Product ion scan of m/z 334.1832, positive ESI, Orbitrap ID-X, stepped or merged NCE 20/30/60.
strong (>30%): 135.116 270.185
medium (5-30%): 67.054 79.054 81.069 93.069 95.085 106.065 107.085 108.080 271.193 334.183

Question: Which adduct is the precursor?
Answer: [M+H]+
Question: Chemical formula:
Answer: C19H27NO2S
Question: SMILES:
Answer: C[S+]([O-])Cc1cccc(NC(=O)C2CCC3CCCCC3C2)c1
